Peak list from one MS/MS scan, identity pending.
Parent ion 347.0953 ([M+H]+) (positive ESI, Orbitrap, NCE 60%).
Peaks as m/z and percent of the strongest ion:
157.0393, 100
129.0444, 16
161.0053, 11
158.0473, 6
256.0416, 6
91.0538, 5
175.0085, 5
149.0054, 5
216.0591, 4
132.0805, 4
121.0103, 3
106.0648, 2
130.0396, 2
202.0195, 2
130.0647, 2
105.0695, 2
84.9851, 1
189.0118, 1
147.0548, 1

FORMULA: C19H14N4OS
SMILES: c1ccc(CCc2nnc3sc(-c4cc5ccccc5o4)nn23)cc1
